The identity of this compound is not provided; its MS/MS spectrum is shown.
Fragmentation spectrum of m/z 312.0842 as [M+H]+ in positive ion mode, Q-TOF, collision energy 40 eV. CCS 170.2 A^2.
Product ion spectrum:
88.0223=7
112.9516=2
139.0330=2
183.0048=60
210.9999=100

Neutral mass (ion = [M+H]+): 312.0842 - 1.0073 = 311.0769 Da.
Within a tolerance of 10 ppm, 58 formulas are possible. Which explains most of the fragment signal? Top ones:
C13H17N3O2S2 +2.3 ppm, 100%
C11H22NO3PS2 -3.0 ppm, 100%
C12H19ClFNO3S +3.5 ppm, 100%
C12H22ClNO2S2 -3.6 ppm, 99%
Coverage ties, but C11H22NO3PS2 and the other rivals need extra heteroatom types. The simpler C13H17N3O2S2 is right (+2.3 ppm; RDBE 7).
Explaining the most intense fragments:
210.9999 C8H7N2OS2+, loss of C5H11NO
183.0048 C7H7N2S2+, loss of C6H11NO2
Substructure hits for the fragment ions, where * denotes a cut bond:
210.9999 *C(=O)c1cc2sc(N(C)C)nc2s1
183.0048 *c1cc2sc(N(C)C)nc2s1
In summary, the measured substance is CN(C)c1nc2sc(C(=O)NC3CCCOC3)cc2s1, of composition C13H17N3O2S2.
